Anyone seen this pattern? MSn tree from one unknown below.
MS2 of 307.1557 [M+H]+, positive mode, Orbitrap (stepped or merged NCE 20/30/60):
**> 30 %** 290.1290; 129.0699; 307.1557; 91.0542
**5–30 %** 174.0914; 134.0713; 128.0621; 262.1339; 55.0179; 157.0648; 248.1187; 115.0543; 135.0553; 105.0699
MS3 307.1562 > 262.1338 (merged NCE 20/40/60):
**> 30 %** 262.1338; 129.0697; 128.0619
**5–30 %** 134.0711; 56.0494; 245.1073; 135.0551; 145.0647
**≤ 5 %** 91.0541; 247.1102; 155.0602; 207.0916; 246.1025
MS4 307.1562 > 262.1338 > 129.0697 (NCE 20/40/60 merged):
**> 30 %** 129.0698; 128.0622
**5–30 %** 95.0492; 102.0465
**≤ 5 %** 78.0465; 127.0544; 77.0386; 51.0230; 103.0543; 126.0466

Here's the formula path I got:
C18H19N4O+ -(CH3NO)-> C17H16N3+ -(C7H7N3)-> C10H9+
Molecular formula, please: C18H18N4O. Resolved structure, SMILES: C1CC(Nc2cc(C)c(C#N)cn2)C(c2ccccc2)NC1=O. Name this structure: rac-4-methyl-6-{[(2R,3S)-6-oxo-2-phenylpiperidin-3-yl]amino}pyridine-3-carbonitrile.
